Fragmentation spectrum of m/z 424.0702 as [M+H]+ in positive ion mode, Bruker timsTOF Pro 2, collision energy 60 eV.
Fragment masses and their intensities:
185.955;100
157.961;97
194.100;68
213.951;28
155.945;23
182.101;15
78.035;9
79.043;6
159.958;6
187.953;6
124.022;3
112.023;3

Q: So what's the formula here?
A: C18H22BrN3O2S
Q: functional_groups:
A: amide; pyridine; thiazole; aryl bromide
Q: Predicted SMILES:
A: O=C(Cn1cc(Br)ccc1=O)NCCc1nc(C2CCCCC2)cs1
Q: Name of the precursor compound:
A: 2-(5-bromo-2-oxo-1,2-dihydropyridin-1-yl)-N-[2-(4-cyclohexyl-1,3-thiazol-2-yl)ethyl]acetamide
